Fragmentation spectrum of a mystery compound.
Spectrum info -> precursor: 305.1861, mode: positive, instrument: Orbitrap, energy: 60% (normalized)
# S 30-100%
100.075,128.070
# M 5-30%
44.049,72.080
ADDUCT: [M+H]+
NEUTRAL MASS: 304.1787
PRECURSOR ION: C17H25N2O3+
FRAGMENTS: 128.070 C6H10NO2+; 100.075 C5H10NO+; 72.080 C4H10N+; 44.049 C2H6N+
DIAGNOSTIC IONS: 100.075 = methylene-morpholinium
FORMULA: C17H24N2O3
RDBE: 7
GROUPS: amide; lactam; benzene ring; morpholine
SMILES: CCN1CCOC(CC(=O)Nc2ccc(C(C)C)cc2)C1=O
